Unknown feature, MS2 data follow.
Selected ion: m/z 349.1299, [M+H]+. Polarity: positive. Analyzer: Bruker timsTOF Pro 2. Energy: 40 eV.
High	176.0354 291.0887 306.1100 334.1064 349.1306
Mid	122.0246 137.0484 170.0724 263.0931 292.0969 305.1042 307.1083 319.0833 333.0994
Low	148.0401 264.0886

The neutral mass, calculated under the [M+H]+ assumption, is 349.1299 - 1.0073 = 348.1226 Da.
With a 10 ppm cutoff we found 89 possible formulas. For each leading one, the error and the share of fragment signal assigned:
C10H18FN8O3P +0.8 ppm, 99%
C19H16N4O3 +1.1 ppm, 100%
C14H17ClN8O +3.6 ppm, 99%
The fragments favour C19H16N4O3 (+1.1 ppm; RDBE 14).
Top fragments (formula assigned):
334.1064 C18H14N4O3+, loss of a methyl radical (CH3)
333.0994 C18H13N4O3+, loss of CH4
319.0833 C17H11N4O3+, loss of C2H6
305.1042 C17H13N4O2+, loss of C2H4O
291.0887 C16H11N4O2+, loss of C3H6O
264.0886 C16H12N2O2+, loss of C3H5N2O
176.0354 C9H6NO3+, loss of C10H11N3
Proposed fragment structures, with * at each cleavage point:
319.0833 *Oc1cc(O*)c2ncnc(Oc3ccc(-n4cccn4)cc3)c2c1
Structure: COc1cc(OC)c2ncnc(Oc3ccc(-n4cccn4)cc3)c2c1 (C19H16N4O3).
